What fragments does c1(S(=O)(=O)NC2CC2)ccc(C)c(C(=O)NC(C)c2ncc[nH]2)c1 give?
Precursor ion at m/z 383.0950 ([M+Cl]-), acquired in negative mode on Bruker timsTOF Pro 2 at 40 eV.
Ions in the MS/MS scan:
<peaks>
120.0131		6
134.0612		10
155.0169		5
198.0231		68
206.0162		8
210.0592		32
224.0263		7
253.0655		100
</peaks>
Collision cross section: 184.5
